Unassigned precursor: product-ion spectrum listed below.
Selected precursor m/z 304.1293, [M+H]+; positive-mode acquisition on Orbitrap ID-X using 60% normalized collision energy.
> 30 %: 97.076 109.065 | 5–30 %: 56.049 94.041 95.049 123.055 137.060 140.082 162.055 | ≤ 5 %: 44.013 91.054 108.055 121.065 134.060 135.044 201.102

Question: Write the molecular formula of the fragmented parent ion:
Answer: C15H18N3O4+
Question: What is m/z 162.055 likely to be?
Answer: C9H8NO2+
Question: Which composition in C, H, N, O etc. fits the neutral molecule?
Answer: C15H17N3O4
Question: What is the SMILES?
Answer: COc1ccc(C(NC(=O)c2cc(C)nn2C)C(=O)O)cc1
